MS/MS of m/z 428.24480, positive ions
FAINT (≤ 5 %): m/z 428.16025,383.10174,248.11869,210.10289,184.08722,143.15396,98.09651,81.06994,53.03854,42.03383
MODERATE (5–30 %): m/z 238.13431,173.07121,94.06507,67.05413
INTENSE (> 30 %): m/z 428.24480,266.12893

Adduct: [M+H]+
Formula: C26H29N5O
Fragments: 266.12893 C16H16N3O+, 173.07121 C10H9N2O+, 94.06507 C6H8N+
Rdbe: 15
Smiles: c1ccccc1-c1ccc(N2CCCC(C(=O)N3CCN(c4ccccc4)CC3)C2)nn1
Instrument: Orbitrap ID-X
Collision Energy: merged NCE 20/30/60
